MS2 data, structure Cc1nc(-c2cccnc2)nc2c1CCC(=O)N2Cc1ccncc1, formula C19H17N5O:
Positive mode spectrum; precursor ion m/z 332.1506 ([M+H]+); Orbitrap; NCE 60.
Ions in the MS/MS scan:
65.039, 15; 80.049, 37 C5H6N+; 92.049, 54 C6H6N+; 93.057, 100 C6H7N+; 185.095, 16; 211.098, 33 C12H11N4+; 225.114, 14 C13H13N4+; 332.151, 19 C19H18N5O+
